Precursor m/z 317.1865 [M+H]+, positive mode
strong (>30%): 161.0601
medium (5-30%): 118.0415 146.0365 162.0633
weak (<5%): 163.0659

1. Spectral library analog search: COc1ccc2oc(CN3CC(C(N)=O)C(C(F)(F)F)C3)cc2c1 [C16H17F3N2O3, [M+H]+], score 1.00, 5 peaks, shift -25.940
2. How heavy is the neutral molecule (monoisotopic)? 316.1787
3. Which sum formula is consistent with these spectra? C18H24N2O3
4. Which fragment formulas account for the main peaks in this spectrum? 161.0601 C10H9O2+, 146.0365 C9H6O2+, 118.0415 C8H6O+
5. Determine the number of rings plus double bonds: 8
6. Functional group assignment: amide, methoxy, tertiary amine, benzene ring, piperidine, furan
7. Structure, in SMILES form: COc1ccc2oc(CN3CCCC(C(=O)N(C)C)C3)cc2c1
8. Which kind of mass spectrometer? Bruker timsTOF Pro 2
9. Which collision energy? 40 eV
10. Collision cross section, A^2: 179.8
